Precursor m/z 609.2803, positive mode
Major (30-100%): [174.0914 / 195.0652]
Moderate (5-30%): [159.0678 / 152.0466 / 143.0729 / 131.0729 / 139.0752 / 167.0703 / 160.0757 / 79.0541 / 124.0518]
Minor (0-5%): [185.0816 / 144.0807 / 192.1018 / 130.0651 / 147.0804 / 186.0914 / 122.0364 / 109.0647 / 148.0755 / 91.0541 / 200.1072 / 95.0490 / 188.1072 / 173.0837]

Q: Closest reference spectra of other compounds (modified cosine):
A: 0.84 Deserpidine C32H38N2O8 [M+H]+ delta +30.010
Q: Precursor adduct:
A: [M+H]+
Q: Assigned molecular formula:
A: C33H40N2O9
Q: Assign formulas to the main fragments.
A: 195.0652 C10H11O4+; 174.0914 C11H12NO+; 167.0703 C9H11O3+; 159.0678 C10H9NO+; 152.0466 C8H8O3+; 143.0729 C10H9N+; 139.0752 C8H11O2+; 131.0729 C9H9N+
Q: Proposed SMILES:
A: COC(=O)C1C2CC3c4[nH]c5cc(OC)ccc5c4CCN3CC2CC(OC(=O)c2cc(OC)c(OC)c(OC)c2)C1OC
Q: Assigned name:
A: reserpine
Q: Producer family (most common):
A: Apocynaceae
Q: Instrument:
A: Orbitrap ID-X
Q: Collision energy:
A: NCE 60%
